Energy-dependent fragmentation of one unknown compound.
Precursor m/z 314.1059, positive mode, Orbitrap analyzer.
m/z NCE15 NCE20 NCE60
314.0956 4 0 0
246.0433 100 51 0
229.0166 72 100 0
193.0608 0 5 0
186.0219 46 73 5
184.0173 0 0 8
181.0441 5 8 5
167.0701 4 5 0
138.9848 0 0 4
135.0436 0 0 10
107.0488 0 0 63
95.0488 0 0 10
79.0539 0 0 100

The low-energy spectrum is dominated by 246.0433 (C9H12NO5S+), the high-energy spectrum by 79.0539 (C6H7+).
Adduct: [M+H]+
Fragments: 246.0433 C9H12NO5S+, 229.0166 C9H9O5S+, 186.0219 C7H8NO3S+, 107.0488 C7H7O+, 95.0488 C6H7O+, 79.0539 C6H7+
Formula: C14H19NO5S
Smiles: COC(=O)COc1ccc(S(=O)(=O)NC2CCCC2)cc1
